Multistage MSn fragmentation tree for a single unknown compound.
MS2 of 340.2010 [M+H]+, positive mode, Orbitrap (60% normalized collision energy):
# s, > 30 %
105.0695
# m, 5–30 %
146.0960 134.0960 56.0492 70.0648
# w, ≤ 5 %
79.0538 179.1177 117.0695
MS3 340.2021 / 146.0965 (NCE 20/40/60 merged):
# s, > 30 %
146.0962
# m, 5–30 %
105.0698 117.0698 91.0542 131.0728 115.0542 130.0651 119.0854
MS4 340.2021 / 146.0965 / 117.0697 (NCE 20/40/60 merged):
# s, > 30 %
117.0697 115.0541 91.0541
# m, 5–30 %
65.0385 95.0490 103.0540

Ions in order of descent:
C20H26N3O2+, minus C10H14N2O2 gives C10H12N+, minus CH3N gives C9H9+
1. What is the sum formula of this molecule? C20H25N3O2
2. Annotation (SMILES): O=C1NCCCN(Cc2noc3c2CCCC3)C1Cc1ccccc1
